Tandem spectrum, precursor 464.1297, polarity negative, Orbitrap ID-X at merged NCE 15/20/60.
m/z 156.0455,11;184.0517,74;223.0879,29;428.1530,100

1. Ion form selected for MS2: [M+Cl]-
2. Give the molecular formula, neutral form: C24H20FN5O2
3. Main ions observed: 428.1530 C24H19FN5O2-; 223.0879 C14H11N2O-; 184.0517 C10H6N3O-; 156.0455 C10H6NO-
4. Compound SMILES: c1cc(C(C)NC(=O)c2cn[nH]c2-c2ccccc2F)ccc1NC(=O)c1ccncc1
